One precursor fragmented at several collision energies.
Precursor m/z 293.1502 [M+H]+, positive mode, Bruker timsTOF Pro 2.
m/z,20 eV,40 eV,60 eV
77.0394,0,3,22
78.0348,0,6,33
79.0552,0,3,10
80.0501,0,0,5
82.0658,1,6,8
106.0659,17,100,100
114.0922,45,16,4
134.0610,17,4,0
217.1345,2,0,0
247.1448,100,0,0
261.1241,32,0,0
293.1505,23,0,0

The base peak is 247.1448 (C14H19N2O2+) when the collision energy is low and 106.0659 (C7H8N+) when it is high.
1. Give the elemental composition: C15H20N2O4
2. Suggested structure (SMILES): CCc1cccnc1C(=O)N1CCCC1(COC)C(=O)O
